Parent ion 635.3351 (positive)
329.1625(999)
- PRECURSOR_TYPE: [2M+Na]+
- what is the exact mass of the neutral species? 306.1732
- Formula: C20H22N2O
- Write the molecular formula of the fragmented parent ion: C40H44N4NaO2+
- Product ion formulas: 329.1625 C20H22N2NaO+
- Which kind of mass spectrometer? Bruker timsTOF Pro 2
- Energy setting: 20/40/60 eV combined
- CCS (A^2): 257.0
